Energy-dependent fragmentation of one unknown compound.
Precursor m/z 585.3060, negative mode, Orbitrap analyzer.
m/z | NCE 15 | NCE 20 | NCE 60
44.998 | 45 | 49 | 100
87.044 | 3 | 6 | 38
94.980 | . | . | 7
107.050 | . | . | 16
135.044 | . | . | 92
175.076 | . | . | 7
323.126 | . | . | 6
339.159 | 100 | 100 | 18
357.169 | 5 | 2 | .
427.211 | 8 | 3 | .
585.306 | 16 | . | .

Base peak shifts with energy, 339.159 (C21H23O4-) first, then 44.998 (CHO2-) at the top of the ramp.
{"adduct": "[M+HCOO]-", "formula": "C32H44O7", "class": "Pregnane steroids", "name": "Ciclesonide", "smiles": "CC(C)C(=O)OCC(=O)C12OC(C3CCCCC3)OC1CC1C3CCC4=CC(=O)C=CC4(C)C3C(O)CC12C"}
